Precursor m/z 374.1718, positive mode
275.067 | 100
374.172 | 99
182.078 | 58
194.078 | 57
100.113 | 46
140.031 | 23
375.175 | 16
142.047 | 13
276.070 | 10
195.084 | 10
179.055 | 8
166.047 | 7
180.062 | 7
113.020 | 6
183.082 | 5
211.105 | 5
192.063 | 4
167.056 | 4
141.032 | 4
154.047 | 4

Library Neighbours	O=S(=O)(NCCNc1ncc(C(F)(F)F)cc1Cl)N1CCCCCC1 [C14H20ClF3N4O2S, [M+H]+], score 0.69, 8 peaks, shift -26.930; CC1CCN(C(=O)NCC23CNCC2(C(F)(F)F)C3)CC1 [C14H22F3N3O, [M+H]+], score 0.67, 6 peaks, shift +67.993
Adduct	[M+H]+
Neutral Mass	373.1636
Formula	C17H25F2N3O2S
Fragments	275.067 C11H13F2N2O2S+, 194.078 C11H10F2N+, 182.078 C10H10F2N+, 180.062 C10H8F2N+, 166.047 C9H6F2N+, 142.047 C7H6F2N+, 140.031 C7H4F2N+, 100.113 C6H14N+
Groups	aniline nitrogen, sulfonamide, benzene ring, piperidine, pyrrolidine, aryl fluoride
Smiles	CC1CCCN(S(=O)(=O)NCC2CCN(c3ccc(F)c(F)c3)C2)C1
Instrument	Bruker timsTOF Pro 2
Collision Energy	stepped 20/40/60 eV
Ccs	184.9
